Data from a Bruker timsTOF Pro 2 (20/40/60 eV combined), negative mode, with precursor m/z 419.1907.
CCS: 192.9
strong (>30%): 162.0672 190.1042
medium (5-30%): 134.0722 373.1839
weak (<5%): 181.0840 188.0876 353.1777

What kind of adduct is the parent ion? [M+HCOO]-
Which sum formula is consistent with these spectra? C20H24F2N4O
Does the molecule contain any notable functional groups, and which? amide; benzene ring; aryl fluoride
Structure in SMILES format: Cc1nnc2n1CC(C(=O)NCC1(c3cccc(F)c3F)CCCC1)CC2
